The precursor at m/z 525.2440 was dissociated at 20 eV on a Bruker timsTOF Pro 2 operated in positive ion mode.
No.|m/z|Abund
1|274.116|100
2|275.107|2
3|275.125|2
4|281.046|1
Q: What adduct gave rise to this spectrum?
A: [2M+Na]+
Q: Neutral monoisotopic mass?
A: 251.1270
Q: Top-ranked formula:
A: C12H17N3O3
Q: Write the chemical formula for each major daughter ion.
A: 274.116 C12H17N3NaO3+
Q: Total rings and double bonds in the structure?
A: 6
